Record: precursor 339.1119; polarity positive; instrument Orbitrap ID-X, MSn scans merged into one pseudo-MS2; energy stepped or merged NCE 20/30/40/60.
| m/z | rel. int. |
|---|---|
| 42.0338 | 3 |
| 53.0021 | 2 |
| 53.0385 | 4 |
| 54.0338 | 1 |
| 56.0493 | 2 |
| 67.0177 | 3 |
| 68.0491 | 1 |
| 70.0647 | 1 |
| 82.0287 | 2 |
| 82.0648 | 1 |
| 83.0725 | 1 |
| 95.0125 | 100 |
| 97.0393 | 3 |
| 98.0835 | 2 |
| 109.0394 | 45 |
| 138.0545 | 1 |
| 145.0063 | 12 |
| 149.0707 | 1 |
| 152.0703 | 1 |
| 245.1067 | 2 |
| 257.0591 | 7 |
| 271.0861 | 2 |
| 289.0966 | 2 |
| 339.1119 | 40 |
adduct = [M+H]+
neutral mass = 338.1049
formula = C14H18N4O4S
smiles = Cn1cc(S(=O)(=O)N2CCCN(C(=O)c3ccco3)CC2)cn1
